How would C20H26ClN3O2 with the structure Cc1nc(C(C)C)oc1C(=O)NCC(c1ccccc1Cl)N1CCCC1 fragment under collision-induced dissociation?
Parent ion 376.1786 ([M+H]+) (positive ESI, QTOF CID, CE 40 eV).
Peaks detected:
{"peaks": [[305.106, 2, "C16H18ClN2O2+"], [152.071, 87, "C8H10NO2+"], [124.076, 100, "C7H10NO+"], [96.081, 13, "C6H10N+"], [72.081, 4, "C4H10N+"]]}
